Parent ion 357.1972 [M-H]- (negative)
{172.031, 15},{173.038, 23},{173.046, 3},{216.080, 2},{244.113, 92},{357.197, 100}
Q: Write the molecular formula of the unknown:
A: C16H30N4O3S
Q: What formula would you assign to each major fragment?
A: 244.113 C10H18N3O2S-, 173.038 C6H9N2O2S-, 172.031 C6H8N2O2S-
Q: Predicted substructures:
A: amide; sulfonamide; pyrazole
Q: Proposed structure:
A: CCN(CC)S(=O)(=O)c1c(C)nn(CC(=O)NC(C)(C)CC)c1C
Q: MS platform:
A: Bruker timsTOF Pro 2
Q: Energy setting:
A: 20 eV
Q: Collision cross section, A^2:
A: 184.3
